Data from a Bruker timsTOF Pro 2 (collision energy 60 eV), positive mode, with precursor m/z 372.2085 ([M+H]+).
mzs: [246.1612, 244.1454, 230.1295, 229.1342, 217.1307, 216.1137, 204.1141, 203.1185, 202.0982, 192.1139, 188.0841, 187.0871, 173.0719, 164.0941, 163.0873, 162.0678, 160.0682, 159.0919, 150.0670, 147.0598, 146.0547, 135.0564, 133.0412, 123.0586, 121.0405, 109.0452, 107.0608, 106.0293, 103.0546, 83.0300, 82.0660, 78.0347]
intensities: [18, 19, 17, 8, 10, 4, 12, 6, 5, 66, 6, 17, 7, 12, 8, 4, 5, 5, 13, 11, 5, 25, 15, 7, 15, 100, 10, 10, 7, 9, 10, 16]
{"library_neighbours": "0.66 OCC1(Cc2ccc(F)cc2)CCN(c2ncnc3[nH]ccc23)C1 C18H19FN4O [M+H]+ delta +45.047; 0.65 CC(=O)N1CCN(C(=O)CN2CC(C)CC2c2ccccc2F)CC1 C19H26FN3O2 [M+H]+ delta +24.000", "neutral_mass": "371.2009", "formula": "C21H26FN3O2", "fragments": "187.0871 C11H11N2O+; 164.0941 C9H12N2O+; 147.0598 C10H8F+; 109.0452 C7H6F+; 107.0608 C6H7N2+", "diagnostic_ions": "109.0452 = fluorobenzyl", "smiles": "CCCNC(=O)c1ccc(N2CCC(CO)(Cc3ccc(F)cc3)C2)nc1"}
